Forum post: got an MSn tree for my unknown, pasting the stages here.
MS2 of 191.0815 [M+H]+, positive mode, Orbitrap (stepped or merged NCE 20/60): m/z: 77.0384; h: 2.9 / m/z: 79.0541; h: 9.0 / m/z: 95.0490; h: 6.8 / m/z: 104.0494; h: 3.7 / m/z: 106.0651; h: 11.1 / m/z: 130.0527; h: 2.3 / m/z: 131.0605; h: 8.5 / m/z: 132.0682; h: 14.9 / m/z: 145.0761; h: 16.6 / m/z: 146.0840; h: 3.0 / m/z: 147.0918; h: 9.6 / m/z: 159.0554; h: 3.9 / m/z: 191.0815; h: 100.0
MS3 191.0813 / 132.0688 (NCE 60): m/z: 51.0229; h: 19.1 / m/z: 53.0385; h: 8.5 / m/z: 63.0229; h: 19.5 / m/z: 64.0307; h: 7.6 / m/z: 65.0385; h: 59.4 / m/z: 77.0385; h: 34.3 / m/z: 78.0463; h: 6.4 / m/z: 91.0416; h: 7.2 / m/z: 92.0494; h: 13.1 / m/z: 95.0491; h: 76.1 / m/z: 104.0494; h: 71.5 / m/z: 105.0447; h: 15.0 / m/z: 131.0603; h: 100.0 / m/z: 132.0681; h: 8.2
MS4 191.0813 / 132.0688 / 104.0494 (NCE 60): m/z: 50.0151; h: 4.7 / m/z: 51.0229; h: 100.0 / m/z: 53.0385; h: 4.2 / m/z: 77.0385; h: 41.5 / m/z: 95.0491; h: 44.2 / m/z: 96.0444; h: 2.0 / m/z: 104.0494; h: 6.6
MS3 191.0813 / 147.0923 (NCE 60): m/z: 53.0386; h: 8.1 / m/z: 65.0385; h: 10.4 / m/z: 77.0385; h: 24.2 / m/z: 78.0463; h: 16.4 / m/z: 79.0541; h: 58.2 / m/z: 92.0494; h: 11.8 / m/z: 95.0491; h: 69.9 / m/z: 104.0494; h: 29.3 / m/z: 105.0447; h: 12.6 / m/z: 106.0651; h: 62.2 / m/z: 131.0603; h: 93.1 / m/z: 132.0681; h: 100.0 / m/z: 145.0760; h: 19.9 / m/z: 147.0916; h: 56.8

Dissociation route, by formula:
C10H11N2O2+, minus C2H3O2 gives C8H8N2+, minus CH2N gives C7H6N+
C10H11N2O2+, minus CO2 gives C9H11N2+
What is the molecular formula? C10H10N2O2. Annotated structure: Cc1nc2ccc(C(=O)O)cc2n1C.
